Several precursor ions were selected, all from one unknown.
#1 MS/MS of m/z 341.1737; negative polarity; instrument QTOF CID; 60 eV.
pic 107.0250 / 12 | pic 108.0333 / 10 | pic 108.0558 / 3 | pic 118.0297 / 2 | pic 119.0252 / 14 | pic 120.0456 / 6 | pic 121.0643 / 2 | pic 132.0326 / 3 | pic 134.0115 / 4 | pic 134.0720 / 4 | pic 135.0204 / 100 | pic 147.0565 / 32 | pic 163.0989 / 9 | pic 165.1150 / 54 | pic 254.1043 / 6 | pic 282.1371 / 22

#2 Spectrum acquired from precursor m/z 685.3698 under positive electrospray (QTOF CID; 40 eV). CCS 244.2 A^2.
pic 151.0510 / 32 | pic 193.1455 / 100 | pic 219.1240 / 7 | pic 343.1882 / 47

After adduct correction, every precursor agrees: 342.1810 from 341.1737 as [M-H]-, 342.1813 from 685.3698 as [2M+H]+.
formula	C17H22N6O2
fragments	from the [M-H]- precursor, 282.1371 C15H16N5O-, 165.1150 C8H13N4-, 147.0565 C8H7N2O-, 135.0204 C6H3N2O2-, 119.0252 C6H3N2O-
smiles	COc1ccc(NC(=O)N2CCC(c3nnc4n3CCC4)CC2)cn1
